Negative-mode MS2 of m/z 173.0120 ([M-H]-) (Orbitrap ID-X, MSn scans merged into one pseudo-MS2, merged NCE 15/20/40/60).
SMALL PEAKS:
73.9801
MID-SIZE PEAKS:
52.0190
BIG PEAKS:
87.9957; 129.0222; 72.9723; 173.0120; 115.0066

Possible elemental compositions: C5H7N2O3P (-0.9 ppm), C6H7ClN2O2 (-1.9 ppm). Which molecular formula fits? C6H7ClN2O2. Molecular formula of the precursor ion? C6H6ClN2O2-. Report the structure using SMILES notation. Cc1nn(CC(=O)O)cc1Cl.
